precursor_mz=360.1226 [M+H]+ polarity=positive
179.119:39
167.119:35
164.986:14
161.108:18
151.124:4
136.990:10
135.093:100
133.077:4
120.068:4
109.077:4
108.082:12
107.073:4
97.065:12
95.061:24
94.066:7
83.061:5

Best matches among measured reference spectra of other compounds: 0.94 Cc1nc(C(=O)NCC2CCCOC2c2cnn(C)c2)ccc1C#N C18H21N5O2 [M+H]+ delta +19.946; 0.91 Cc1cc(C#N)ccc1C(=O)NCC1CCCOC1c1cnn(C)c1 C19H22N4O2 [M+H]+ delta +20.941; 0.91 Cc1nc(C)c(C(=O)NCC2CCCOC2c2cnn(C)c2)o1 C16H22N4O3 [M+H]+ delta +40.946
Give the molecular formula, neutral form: C17H18ClN5O2
Proposed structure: Cn1cc(C2OCCCC2CNC(=O)c2ncc(C#N)cc2Cl)cn1
MS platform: Bruker timsTOF Pro 2
Collision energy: 40 eV
Collision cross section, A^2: 191.5
